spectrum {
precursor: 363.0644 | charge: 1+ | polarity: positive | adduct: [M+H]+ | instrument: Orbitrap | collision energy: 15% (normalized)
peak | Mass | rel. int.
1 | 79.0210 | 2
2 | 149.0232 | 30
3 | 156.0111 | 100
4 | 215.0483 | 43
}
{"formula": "C16H14N2O6S", "name": "Phthalylsulfacetamide", "smiles": "CC(=O)NS(=O)(=O)c1ccc(NC(=O)c2ccccc2C(=O)O)cc1"}
